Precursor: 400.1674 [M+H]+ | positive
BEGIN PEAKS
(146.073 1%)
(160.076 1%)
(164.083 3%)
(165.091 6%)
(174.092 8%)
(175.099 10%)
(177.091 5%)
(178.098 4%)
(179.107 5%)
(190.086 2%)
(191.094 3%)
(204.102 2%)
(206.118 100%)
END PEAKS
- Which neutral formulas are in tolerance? C21H22FN3O4 (+1.7 ppm), C13H23F6N3O4 (+2.1 ppm), C18H24ClF2N5O (-9.1 ppm); 113 CHNOPSFCl formulas within 10 ppm
- Write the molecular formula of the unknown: C21H22FN3O4
- Total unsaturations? 12
- Structure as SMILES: COc1cc2c(cc1OC)CN(Cc1nc(COc3ccc(F)cc3)no1)CC2
- Instrument: Bruker timsTOF Pro 2
- CE: 40 eV
- Collision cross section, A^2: 194.3
